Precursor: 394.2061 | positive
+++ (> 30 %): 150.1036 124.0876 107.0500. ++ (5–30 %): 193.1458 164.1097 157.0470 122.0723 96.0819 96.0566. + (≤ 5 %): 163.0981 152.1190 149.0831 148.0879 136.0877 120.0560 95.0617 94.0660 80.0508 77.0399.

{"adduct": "[M+H]+", "formula": "C19H25F2N5O2", "fragments": "157.0470 C8H7F2O+, 96.0819 C6H10N+", "smiles": "CCn1cnnc1C1CCCN(CC(=O)NCc2ccc(OC(F)F)cc2)C1", "instrument": "Bruker timsTOF Pro 2", "collision_energy": "60 eV", "ccs": "192.4"}
